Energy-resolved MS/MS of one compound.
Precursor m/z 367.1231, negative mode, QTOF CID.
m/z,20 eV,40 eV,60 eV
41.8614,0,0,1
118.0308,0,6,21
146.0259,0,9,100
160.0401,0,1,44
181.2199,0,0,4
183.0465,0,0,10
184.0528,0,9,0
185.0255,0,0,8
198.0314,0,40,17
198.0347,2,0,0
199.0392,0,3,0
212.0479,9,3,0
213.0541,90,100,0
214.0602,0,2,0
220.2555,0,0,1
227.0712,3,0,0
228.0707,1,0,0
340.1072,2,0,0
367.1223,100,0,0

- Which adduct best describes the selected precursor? [M-H]-
- Empirical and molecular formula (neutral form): C19H20N4O2S
- SMILES: COc1ccc(-c2nc(C#N)c(NCC(c3cccs3)N(C)C)o2)cc1
- Compound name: 5-{[2-(dimethylamino)-2-(thiophen-2-yl)ethyl]amino}-2-(4-methoxyphenyl)-1,3-oxazole-4-carbonitrile
